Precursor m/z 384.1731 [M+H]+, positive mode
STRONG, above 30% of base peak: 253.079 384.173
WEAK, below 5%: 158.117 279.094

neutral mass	383.1667
formula	C21H25N3O2S
class	Benzothiazepines / Dibenzothiazepines
groups	alcohol, tertiary amine, benzene ring, piperazine
name	quetiapine
smiles	OCCOCCN1CCN(C2=Nc3ccccc3Sc3ccccc32)CC1
instrument	Orbitrap ID-X
collision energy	NCE 15
